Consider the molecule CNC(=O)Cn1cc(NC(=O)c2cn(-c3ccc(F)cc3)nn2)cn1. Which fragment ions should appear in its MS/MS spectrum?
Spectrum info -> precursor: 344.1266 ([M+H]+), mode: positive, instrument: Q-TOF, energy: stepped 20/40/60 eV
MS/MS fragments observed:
[106.040, 41] = C5H4N3+,[108.056, 21] = C5H6N3+,[122.038, 39],[134.040, 34],[136.054, 40],[153.078, 22],[162.035, 41],[165.078, 22],[229.089, 23],[257.084, 100],[316.120, 22],[344.127, 59] = C15H15FN7O2+
Collision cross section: 187.4
